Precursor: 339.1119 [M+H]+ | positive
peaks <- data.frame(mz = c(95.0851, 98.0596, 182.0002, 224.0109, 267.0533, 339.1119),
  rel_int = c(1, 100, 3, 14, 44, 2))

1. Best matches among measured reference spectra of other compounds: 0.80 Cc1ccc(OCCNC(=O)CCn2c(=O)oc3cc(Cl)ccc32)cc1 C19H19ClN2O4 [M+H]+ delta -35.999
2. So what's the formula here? C16H19ClN2O4
3. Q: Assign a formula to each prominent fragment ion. 267.0533 C12H12ClN2O3+; 224.0109 C10H7ClNO3+; 182.0002 C8H5ClNO2+; 98.0596 C5H8NO+
4. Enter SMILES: CC1(C)COCCN1C(=O)CCn1c(=O)oc2cc(Cl)ccc21
5. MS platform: Orbitrap ID-X
6. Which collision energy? NCE 20%
